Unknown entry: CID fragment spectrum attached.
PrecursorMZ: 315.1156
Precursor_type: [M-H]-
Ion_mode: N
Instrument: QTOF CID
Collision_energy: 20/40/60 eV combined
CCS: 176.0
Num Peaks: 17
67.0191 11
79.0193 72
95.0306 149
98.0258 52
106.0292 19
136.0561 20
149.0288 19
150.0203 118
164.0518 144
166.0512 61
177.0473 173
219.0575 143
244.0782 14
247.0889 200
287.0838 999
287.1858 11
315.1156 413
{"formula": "C17H17FN2O3", "smiles": "O=C(CNC(=O)c1ccco1)NC1(c2ccc(F)cc2)CCC1"}
